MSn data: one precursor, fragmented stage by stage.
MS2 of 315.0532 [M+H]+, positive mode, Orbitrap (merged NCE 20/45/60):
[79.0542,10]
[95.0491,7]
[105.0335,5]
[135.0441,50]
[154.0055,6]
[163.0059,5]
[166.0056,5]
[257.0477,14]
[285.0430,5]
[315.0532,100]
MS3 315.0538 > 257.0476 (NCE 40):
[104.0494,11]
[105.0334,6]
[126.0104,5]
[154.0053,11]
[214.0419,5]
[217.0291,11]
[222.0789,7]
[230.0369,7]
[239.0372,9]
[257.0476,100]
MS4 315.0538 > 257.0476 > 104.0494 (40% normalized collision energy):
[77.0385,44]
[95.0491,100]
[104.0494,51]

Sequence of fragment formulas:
C16H12ClN2O3+ -(C2H2O2)-> C14H10ClN2O+
1. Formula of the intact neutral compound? C16H11ClN2O3
2. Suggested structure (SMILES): O=c1[nH]c(Cc2cccc3c2OCO3)nc2cc(Cl)ccc12
